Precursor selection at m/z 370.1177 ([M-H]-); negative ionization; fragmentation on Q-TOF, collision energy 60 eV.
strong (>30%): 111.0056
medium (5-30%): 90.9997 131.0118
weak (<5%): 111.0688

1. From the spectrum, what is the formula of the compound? C20H16F3N3O
2. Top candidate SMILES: Cc1c(C2CC2)nn(-c2ccccc2)c1NC(=O)c1c(F)cc(F)cc1F
